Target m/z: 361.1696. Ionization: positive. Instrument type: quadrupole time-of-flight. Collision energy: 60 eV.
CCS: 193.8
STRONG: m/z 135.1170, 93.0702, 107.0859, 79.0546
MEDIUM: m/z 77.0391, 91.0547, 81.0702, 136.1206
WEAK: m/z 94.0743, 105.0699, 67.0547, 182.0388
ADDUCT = [M+H]+
NEUTRAL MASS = 360.1620
FORMULA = C18H24N4O2S
SMILES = O=C(Cc1csc(N2CCNC2=O)n1)NC12CC3CC(CC(C3)C1)C2
